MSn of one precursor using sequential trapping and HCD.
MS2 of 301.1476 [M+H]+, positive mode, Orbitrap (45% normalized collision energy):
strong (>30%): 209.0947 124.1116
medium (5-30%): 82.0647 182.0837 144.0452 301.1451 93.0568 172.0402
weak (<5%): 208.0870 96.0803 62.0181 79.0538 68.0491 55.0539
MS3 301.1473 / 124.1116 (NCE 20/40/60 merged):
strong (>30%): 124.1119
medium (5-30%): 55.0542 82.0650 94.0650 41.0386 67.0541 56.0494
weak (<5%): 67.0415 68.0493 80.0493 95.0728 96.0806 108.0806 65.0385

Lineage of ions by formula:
C16H21N4S+, minus C8H7N3S gives C8H14N+
Top-ranked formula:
C16H20N4S
Structure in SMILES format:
C1C(Nc2nc(-c3ccccc3)ns2)CC(C)N1C1CC1
